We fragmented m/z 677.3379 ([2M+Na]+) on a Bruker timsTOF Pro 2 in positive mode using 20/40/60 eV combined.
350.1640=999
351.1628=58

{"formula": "C19H22FN3O", "fragments": "350.1640 C19H22FN3NaO+"}
